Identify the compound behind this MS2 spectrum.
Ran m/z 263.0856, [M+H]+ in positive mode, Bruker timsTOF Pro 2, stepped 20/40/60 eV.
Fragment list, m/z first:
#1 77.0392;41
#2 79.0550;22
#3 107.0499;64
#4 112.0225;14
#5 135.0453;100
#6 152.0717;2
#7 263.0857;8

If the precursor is [M+H]+, then M = 263.0856 - 1.0073 = 262.0783 Da.
Got 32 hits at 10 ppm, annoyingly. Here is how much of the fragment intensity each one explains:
C7H13F3N2O5 +2.5 ppm, 100%
C13H14N2O2S +2.8 ppm, 100%
C8H15ClN6S +6.0 ppm, 100%
C5H10F4N6O2 -6.9 ppm, 100%
Equally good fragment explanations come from C13H14N2O2S and C7H13F3N2O5. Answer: C13H14N2O2S, with +2.8 ppm error and RDBE 8.
Going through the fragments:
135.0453 C8H7O2+, loss of C5H8N2S
112.0225 C5H6NS+, loss of C8H9NO2
107.0499 C7H7O+, loss of C6H8N2OS
79.0550 C6H7+, loss of C7H8N2O2S
77.0392 C6H5+, loss of C7H10N2O2S
Pieces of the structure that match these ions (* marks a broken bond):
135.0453 *C(=O)c1ccoc1C1CC1
112.0225 *C(C)c1nccs1
107.0499 *c1ccoc1C1CC1
Hence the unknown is CC(NC(=O)c1ccoc1C1CC1)c1nccs1, corresponding to C13H14N2O2S.
